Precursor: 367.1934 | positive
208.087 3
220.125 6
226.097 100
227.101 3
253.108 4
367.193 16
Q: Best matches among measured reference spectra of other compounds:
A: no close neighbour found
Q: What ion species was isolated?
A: [M+H-H2O]+
Q: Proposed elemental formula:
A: C19H25BN4O4
Q: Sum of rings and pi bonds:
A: 10
Q: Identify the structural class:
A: Carboxylic acids and derivatives / Amino acids, peptides, and analogues
Q: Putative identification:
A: Bortezomib
Q: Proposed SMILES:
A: CC(C)CC(NC(=O)C(Cc1ccccc1)NC(=O)c1cnccn1)B(O)O
Q: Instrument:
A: Orbitrap ID-X
Q: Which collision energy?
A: NCE 20
